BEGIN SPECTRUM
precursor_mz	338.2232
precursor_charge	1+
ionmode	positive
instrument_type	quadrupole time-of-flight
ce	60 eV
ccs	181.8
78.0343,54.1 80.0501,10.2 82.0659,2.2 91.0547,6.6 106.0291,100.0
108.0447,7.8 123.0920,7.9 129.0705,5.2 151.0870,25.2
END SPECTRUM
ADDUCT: [M+H]+
FORMULA: C21H27N3O
SMILES: CN(C)C(=O)c1ccc(CN2CC3CCCCC32c2ccccc2)[nH]1
